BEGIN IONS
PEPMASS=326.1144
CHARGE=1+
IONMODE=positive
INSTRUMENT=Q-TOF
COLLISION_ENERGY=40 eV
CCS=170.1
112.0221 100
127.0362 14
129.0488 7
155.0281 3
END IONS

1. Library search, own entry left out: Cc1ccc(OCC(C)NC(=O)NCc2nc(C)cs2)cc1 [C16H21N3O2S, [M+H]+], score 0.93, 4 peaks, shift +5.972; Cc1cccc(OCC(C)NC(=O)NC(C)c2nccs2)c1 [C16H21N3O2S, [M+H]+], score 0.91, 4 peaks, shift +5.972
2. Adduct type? [M+H]+
3. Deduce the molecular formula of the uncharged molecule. C15H17F2N3OS
4. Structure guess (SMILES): Cc1csc(CNC(=O)NC(C)Cc2c(F)cccc2F)n1
5. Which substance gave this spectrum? 1-[1-(2,6-difluorophenyl)propan-2-yl]-3-[(4-methyl-1,3-thiazol-2-yl)methyl]urea
